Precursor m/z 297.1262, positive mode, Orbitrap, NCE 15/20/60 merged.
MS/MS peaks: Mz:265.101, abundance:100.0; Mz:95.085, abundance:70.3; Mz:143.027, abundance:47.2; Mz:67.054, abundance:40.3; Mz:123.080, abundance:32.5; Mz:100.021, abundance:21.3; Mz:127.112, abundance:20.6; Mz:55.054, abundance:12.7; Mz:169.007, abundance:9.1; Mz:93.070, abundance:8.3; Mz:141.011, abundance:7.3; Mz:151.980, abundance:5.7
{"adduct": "[M+H]+", "neutral_mass": "296.1195", "precursor_ion": "C14H21N2O3S+", "fragments": "265.101 C13H17N2O2S+; 143.027 C5H7N2OS+; 123.080 C8H11O+; 95.085 C7H11+; 67.054 C5H7+", "neutral_losses": "CH4O (methanol) to 265.101", "formula": "C14H20N2O3S", "rdbe": "6", "groups": "amide, methoxy, thiophene", "smiles": "N(C(=O)C1(OC)CCCCCC1)c1csc(C(N)=O)c1"}
